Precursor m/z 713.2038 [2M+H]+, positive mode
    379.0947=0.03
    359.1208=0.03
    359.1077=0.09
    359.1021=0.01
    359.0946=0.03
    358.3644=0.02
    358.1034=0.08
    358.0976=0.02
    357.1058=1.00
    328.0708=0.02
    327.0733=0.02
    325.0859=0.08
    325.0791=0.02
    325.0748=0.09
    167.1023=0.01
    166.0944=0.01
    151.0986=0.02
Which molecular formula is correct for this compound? C14H20N4O3S2. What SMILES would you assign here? COCc1nc2n(n1)CCCC2NS(=O)(=O)c1cc(C)sc1C. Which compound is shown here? N-[2-(methoxymethyl)-5H,6H,7H,8H-[1,2,4]triazolo[1,5-a]pyridin-8-yl]-2,5-dimethylthiophene-3-sulfonamide. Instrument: Bruker timsTOF Pro 2. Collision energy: 40 eV. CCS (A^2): 248.8.
